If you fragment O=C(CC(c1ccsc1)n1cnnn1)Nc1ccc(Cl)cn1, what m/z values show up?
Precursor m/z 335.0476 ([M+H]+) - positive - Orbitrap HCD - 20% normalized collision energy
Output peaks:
LARGE (above 30% of base peak): 137.0057,265.0199
MEDIUM (5-30%): 129.0215,223.0095,247.0095
SMALL (below 5%): 155.0008
